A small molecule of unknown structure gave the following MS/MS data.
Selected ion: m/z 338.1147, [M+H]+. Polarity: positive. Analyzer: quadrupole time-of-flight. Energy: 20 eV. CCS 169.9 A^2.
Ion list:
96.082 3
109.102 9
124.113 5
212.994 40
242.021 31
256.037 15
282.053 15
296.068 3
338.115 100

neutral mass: 337.1072
precursor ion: C13H19F3N3O2S+
formula: C13H18F3N3O2S
rdbe: 5
groups: sulfonamide, piperidine, pyrazole, trifluoromethyl
smiles: O=S(=O)(c1cnn(CC(F)(F)F)c1)N1CCCC(C2CC2)C1
